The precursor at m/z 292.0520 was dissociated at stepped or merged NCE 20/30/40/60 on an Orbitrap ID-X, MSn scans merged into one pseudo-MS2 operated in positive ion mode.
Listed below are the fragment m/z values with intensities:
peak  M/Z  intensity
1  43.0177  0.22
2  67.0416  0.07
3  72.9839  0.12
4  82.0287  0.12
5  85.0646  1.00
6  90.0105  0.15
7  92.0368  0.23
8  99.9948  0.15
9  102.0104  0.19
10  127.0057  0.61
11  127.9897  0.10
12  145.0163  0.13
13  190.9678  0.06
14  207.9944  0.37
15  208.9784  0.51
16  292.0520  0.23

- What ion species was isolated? [M+H]+
- Possible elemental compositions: C8H8ClF2N7O (+0.1 ppm), C7H8F2N7O2P (+0.7 ppm), C10H14ClN3O3S (+1.0 ppm), C16H6FN3O2 (+1.1 ppm); 26 CHNOPSFCl formulas within 5 ppm
- Deduce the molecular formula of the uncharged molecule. C10H14ClN3O3S
- Top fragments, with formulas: 207.9944 C5H7ClN3O2S+, 127.0057 C5H4ClN2+, 92.0368 C5H4N2+, 85.0646 C5H9O+, 43.0177 C2H3O+
- Structure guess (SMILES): CC1(NS(=O)(=O)c2cc(Cl)cnc2N)CCOC1
